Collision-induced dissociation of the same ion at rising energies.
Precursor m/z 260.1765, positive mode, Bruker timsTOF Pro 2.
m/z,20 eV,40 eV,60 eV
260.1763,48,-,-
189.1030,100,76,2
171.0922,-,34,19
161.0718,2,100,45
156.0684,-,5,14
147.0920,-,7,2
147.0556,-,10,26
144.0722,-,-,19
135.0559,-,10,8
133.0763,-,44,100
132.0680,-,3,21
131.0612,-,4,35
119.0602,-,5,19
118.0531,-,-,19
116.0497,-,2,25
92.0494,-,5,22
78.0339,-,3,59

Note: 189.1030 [C11H13N2O+] is the top peak at low CE, replaced by 133.0763 [C8H9N2+] once the energy is high.
Note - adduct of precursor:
[M+H]+
Which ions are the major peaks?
189.1030 C11H13N2O+, 171.0922 C11H11N2+, 161.0718 C9H9N2O+, 156.0684 C10H8N2+, 147.0556 C8H7N2O+, 135.0559 C7H7N2O+, 133.0763 C8H9N2+, 132.0680 C8H8N2+
Formula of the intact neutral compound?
C15H21N3O
Tentative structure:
CC1CN(C(=O)c2cccnc2N2CCCCC2)C1
